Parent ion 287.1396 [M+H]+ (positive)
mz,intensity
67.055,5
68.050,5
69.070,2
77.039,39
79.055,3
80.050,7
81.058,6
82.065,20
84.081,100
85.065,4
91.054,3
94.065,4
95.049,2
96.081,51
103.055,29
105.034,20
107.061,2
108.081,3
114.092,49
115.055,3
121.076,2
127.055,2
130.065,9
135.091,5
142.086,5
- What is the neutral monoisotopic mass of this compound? 286.1317
- What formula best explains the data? C16H18N2O3
- Structure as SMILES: c1(-c2ccccc2)cc(CN2CCCC2(C)C(=O)O)no1
- Instrument: Bruker timsTOF Pro 2
- CE: 60 eV
- Collision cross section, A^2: 169.9
